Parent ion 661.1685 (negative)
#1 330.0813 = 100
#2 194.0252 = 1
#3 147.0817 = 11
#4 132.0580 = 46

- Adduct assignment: [2M-H]-
- Assigned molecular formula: C17H17NO4S
- Structure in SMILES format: COc1ccc(C2C(C(=O)O)CC(=O)N2Cc2ccsc2)cc1
- Instrument: Bruker timsTOF Pro 2
- Energy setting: 20/40/60 eV combined
- CCS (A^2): 251.4
